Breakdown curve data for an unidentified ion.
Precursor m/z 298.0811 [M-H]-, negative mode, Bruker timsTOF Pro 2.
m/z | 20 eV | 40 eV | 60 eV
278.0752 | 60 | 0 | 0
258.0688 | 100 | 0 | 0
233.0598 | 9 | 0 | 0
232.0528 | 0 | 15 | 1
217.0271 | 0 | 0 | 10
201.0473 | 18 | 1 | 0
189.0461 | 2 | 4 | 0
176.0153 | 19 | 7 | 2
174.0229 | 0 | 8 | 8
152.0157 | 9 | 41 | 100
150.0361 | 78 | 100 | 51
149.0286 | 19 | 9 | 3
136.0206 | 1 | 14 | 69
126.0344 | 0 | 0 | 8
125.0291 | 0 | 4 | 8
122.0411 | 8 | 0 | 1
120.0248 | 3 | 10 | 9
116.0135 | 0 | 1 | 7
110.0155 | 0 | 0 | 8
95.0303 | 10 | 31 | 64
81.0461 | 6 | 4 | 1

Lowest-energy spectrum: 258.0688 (C13H9FN3O2-) on top. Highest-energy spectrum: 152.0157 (C7H3FNO2-) on top.
{"fragments": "278.0752 C13H10F2N3O2-; 258.0688 C13H9FN3O2-; 232.0528 C11H7FN3O2-; 201.0473 C11H6FN2O-; 176.0153 C9H3FNO2-; 152.0157 C7H3FNO2-; 150.0361 C8H5FNO-; 149.0286 C8H4FNO-", "formula": "C13H12F3N3O2", "smiles": "Cn1cc(C(=O)Nc2ccc(F)cc2OCC(F)F)cn1", "name": "N-[2-(2,2-difluoroethoxy)-4-fluorophenyl]-1-methyl-1H-pyrazole-4-carboxamide"}
